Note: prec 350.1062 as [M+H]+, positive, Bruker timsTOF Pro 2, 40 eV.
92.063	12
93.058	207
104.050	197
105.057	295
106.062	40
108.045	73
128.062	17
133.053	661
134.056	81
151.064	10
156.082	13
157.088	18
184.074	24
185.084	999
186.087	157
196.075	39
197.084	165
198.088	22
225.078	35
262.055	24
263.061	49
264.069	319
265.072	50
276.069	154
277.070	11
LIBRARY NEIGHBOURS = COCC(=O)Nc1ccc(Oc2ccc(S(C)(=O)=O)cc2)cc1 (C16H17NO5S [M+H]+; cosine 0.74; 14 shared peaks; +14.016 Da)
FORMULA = C17H19NO5S
FRAGMENTS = 264.069 C13H14NO3S+; 133.053 C8H7NO+; 105.057 C7H7N+; 104.050 C7H6N+; 93.058 C6H7N+
SMILES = CCOCC(=O)Nc1ccc(Oc2ccc(S(C)(=O)=O)cc2)cc1
